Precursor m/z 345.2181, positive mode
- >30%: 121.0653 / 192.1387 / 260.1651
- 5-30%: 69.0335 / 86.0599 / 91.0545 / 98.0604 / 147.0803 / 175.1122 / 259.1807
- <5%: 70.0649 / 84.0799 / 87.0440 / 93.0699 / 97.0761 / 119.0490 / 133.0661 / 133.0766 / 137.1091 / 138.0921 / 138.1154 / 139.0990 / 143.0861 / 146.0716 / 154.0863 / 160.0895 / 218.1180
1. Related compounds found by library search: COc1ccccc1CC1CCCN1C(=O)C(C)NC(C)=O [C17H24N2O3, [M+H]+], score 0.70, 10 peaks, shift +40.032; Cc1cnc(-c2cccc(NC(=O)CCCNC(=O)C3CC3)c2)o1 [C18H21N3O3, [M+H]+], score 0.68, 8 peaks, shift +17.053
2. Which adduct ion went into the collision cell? [M+H]+
3. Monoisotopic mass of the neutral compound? 344.2100
4. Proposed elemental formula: C20H28N2O3
5. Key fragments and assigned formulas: 260.1651 C16H22NO2+; 259.1807 C16H23N2O+; 192.1387 C12H18NO+; 175.1122 C12H15O+; 121.0653 C8H9O+; 91.0545 C7H7+; 86.0599 C4H8NO+; 69.0335 C4H5O+
6. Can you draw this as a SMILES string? COc1ccccc1CC1CCCN1C(=O)CCCNC(=O)C1CC1
7. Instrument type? Bruker timsTOF Pro 2
8. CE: 40 eV
9. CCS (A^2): 181.9
